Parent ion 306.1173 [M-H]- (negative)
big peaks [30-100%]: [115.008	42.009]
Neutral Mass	307.1242
Formula	C16H21NO3S
Smiles	Cc1cc(C(=O)NCCC(CCO)c2cccs2)c(C)o1
Instrument	Orbitrap ID-X
Collision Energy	NCE 60
